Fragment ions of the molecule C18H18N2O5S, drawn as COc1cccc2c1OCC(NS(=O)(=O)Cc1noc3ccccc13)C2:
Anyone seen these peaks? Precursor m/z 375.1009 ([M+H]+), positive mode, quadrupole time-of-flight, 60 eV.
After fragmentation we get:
+++ (> 30 %): 103.0550 77.0397 105.0706
++ (5–30 %): 91.0549 79.0553 135.0813 120.0574 132.0485 131.0498 119.0501 102.0346 161.0606 148.0530 104.0502
+ (≤ 5 %): 163.0776 147.0453 122.0376 94.0419 115.0543 121.0651
